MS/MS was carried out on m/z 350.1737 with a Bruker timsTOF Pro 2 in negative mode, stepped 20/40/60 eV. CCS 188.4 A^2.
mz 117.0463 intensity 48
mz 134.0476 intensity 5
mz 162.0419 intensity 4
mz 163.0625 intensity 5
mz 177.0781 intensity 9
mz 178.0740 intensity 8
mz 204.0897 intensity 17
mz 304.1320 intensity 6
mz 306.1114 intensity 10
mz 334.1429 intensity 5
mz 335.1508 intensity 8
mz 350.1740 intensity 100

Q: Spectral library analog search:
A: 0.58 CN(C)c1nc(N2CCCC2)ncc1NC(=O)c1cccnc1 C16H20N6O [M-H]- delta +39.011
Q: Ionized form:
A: [M-H]-
Q: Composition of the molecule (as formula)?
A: C18H21N7O
Q: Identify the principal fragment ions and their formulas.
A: 335.1508 C17H17N7O-, 306.1114 C15H12N7O-, 204.0897 C9H10N5O-, 177.0781 C8H9N4O-, 117.0463 C7H5N2-
Q: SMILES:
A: CCn1c(C(C)Nc2cc(COC)nc3ncnn23)nc2ccccc21
